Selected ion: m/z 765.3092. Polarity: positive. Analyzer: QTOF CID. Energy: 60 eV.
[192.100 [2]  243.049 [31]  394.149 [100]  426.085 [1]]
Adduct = [2M+Na]+
Neutral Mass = 371.1594
Formula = C18H21N5O4
Groups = carboxylic acid, amide, pyrrolidine, pyrimidine
Name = 1-{3-[3-(pyrimidin-2-yl)-1,2,4-oxadiazol-5-yl]propanoyl}-octahydro-1H-indole-2-carboxylic acid
Smiles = O=C(O)C1CC2CCCCC2N1C(=O)CCc1nc(-c2ncccn2)no1
